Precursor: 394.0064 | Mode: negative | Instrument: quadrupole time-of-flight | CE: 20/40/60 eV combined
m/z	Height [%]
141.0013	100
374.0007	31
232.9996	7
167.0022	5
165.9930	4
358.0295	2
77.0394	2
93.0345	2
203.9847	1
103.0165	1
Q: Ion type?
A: [M-H]-
Q: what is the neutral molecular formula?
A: C16H11ClFN3O4S
Q: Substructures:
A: ester, aniline nitrogen, benzene ring, pyrazole, aryl fluoride, aryl chloride
Q: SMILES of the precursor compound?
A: Nc1cc(OC(=O)c2ccc(F)cc2Cl)nn1S(=O)(=O)c1ccccc1
